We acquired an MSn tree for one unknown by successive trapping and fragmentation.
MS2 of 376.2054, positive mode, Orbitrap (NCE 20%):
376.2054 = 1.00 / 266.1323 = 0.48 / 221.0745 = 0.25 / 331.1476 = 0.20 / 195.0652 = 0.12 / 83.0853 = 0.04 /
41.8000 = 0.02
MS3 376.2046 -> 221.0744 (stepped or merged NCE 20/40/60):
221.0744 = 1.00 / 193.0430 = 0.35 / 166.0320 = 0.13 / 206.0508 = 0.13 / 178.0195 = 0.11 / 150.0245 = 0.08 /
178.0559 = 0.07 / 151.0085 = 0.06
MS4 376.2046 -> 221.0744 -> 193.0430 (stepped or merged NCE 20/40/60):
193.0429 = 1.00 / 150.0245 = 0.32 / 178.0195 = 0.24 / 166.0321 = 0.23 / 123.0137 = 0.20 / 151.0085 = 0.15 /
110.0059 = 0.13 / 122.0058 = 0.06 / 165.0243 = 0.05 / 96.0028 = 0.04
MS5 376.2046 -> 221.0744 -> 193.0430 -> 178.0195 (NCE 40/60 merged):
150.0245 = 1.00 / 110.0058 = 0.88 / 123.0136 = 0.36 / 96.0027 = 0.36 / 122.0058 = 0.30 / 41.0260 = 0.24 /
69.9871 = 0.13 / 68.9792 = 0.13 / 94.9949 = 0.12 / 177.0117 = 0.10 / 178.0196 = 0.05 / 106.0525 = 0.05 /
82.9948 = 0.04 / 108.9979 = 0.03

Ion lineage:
C20H30N3O2S+ -(C9H17NO)-> C11H13N2OS+ -(C2H4)-> C9H9N2OS+ -(CH3)-> C8H6N2OS+
{"adduct": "[M+H]+", "formula": "C20H29N3O2S", "smiles": "COc1ccc2sc(N(CCCN(C)C)C(=O)C3CCCCC3)nc2c1"}
